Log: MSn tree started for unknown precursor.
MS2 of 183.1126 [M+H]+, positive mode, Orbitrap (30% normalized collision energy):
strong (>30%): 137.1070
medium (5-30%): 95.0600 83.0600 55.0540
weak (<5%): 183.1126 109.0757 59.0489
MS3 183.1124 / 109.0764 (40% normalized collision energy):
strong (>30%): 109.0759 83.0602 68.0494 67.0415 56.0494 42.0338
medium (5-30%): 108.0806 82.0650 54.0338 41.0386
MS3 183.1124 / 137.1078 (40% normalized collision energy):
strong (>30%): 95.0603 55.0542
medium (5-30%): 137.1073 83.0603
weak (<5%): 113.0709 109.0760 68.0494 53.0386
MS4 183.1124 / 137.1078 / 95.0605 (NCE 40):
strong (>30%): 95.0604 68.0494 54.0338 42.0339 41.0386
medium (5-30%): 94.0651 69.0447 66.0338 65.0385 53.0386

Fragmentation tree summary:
C9H15N2O2+, minus C3H6O2 gives C6H9N2+
C9H15N2O2+, minus CH2O2 gives C8H13N2+, minus C3H6 gives C5H7N2+
1. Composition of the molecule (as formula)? C9H14N2O2
2. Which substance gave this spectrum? 3-methyl-2-(4-methyl-1H-pyrazol-1-yl)butanoic acid
3. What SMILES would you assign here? Cc1cnn(C(C(=O)O)C(C)C)c1
